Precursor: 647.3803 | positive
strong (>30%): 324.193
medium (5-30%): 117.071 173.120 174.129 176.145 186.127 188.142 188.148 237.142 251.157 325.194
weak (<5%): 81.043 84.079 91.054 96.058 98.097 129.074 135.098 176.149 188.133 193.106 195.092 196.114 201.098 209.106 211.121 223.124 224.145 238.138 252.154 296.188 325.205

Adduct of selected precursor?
[2M+H]+
What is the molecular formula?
C17H21N7
Hallmark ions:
91.054 = benzyl/tropylium; 84.079 = tetrahydropyridinium (piperidine type)
Enter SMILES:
CN1CCCC(CNc2ccc3nnnn3n2)C1c1ccccc1
MS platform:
Bruker timsTOF Pro 2
Collision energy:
40 eV
Collision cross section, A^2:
251.4
